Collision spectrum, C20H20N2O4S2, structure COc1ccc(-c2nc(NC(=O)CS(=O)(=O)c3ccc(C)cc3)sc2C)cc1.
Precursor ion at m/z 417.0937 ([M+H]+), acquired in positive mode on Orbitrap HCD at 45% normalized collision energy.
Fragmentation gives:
221.0743 = 100% = C11H13N2OS+, 220.0664 = 62% = C11H12N2OS+, 247.0534 = 20% = C12H11N2O2S+, 155.0158 = 5% = C7H7O2S+, 219.0711 = 5%, 233.0744 = 4% = C12H13N2OS+, 119.0602 = 3%, 179.0524 = 2%,
244.0664 = 2%, 206.0508 = 2% = C10H10N2OS+, 417.0928 = 2% = C20H21N2O4S2+
